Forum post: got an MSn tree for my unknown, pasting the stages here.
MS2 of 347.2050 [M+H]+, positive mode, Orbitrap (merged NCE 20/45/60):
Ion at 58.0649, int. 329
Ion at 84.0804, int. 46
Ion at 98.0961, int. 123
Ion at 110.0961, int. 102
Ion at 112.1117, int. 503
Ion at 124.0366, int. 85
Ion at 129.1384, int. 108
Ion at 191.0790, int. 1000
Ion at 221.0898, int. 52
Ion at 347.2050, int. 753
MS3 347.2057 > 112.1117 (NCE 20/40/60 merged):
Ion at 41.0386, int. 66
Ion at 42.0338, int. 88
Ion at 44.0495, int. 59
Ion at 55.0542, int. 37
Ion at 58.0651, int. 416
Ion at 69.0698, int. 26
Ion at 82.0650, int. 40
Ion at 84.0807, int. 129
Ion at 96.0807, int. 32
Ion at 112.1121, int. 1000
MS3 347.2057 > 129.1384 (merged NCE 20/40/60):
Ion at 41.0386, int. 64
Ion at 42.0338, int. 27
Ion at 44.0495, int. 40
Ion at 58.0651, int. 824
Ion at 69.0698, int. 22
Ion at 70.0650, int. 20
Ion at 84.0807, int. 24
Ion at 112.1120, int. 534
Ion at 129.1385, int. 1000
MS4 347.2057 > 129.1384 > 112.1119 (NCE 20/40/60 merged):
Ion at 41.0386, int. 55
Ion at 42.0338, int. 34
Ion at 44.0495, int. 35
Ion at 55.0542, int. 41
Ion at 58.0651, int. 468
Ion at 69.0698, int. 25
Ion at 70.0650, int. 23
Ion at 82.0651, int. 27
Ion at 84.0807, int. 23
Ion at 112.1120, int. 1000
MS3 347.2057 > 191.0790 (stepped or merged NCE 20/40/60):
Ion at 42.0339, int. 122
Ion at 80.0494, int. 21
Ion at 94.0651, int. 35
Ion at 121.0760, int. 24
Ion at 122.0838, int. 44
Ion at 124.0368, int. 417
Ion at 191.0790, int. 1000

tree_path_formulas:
C16H26F3N4O+ -(C9H12F3N3O)-> C7H14N+
C16H26F3N4O+ -(C9H9F3N2O)-> C7H17N2+ -(H3N)-> C7H14N+
C16H26F3N4O+ -(C8H16N2O)-> C8H10F3N2+
formula	C16H25F3N4O
smiles	C1CCN(C)CC1CNC(=O)Cc1c(C)nn(CC(F)(F)F)c1C
